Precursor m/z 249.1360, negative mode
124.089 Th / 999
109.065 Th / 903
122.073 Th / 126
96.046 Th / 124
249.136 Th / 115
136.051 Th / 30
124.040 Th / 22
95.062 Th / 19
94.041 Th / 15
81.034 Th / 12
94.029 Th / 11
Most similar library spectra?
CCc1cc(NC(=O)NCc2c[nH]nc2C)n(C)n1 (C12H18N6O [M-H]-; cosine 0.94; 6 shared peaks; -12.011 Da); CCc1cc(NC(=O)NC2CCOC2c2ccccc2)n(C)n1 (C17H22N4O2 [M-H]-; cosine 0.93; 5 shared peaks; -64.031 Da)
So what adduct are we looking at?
[M-H]-
Chemical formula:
C12H18N4O2
Compute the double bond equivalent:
6
Structural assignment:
N(C(=O)C1CCCC(=O)N1)c1cc(CC)nn1C
Which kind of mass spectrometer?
Bruker timsTOF Pro 2
CE:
40 eV
Collision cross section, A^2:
163.9
